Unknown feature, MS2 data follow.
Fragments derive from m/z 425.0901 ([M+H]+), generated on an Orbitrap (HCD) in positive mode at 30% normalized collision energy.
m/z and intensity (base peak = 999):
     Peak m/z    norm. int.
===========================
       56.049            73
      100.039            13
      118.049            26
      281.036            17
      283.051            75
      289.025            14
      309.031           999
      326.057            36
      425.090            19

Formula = C18H15F3N4O3S
Smiles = Cc1nn(-c2cccc(C(F)(F)F)c2)c2sc(C(=O)NCC3CNC(=O)O3)cc12
